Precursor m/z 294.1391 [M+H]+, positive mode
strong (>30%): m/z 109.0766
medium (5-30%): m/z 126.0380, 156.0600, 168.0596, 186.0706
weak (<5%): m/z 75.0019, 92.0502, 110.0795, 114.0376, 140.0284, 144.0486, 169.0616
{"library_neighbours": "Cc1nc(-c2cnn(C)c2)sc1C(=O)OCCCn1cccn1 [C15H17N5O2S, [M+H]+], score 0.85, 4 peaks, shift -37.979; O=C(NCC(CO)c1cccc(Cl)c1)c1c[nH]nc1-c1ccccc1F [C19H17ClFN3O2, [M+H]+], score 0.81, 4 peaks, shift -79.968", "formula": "C13H19N5OS", "precursor_ion": "C13H20N5OS+", "fragments": "186.0706 C7H12N3OS+; 168.0596 C7H10N3S+; 156.0600 C6H10N3S+; 109.0766 C6H9N2+", "smiles": "Cc1nc(CNc2nc(C3CCOCC3)ns2)[nH]c1C", "instrument": "Bruker timsTOF Pro 2", "collision_energy": "40 eV", "ccs": "167.8"}
